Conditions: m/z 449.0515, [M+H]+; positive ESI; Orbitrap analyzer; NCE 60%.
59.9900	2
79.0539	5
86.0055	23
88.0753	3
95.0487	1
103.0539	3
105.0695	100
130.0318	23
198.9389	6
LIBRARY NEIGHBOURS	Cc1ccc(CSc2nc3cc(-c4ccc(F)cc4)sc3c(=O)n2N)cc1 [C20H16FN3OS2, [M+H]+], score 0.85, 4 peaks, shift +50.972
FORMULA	C20H21BrN2O3S
FRAGMENTS	198.9389 C7H4BrO2+, 130.0318 C5H8NOS+, 105.0695 C8H9+, 88.0753 C4H10NO+, 86.0055 C3H4NS+, 79.0539 C6H7+
SMILES	O=C(NC(=S)N1CCOCC1)c1ccc(OCCc2ccccc2)c(Br)c1
